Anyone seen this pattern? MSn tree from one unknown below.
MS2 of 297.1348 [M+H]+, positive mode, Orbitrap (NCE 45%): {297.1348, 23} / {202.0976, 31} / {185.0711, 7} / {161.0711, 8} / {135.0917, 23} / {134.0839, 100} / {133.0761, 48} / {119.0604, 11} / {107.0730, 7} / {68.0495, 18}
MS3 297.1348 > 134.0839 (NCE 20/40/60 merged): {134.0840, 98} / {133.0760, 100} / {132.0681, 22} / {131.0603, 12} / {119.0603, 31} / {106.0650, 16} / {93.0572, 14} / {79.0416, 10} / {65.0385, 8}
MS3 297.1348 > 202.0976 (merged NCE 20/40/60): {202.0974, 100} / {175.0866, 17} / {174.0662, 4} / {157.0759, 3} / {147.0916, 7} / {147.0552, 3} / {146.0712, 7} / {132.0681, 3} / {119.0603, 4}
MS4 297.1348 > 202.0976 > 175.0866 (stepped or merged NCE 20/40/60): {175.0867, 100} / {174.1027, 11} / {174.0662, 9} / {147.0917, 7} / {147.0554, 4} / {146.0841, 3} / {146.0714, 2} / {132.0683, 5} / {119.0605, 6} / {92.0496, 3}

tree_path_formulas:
C16H17N4O2+ -(C8H7N2O2)-> C8H10N2+
C16H17N4O2+ -(C5H5NO)-> C11H12N3O+ -(CHN)-> C10H11N2O+
{"formula": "C16H16N4O2", "smiles": "O=C(c1cc(=O)[nH]c(C2CC2)n1)N1CCCc2ncccc21"}
